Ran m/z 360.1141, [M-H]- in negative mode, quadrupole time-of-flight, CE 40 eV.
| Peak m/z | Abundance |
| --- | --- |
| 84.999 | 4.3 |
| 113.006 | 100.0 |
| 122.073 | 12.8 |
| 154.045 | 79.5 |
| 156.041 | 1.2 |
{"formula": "C16H19N5O3S", "fragments": "154.045 C6H8N3S-; 122.073 C6H8N3-; 84.999 C3H3NS-", "groups": "amide, nitro, thioether, benzene ring", "smiles": "C=CCn1c(C)nnc1SCCC(=O)Nc1cccc([N+](=O)[O-])c1C"}
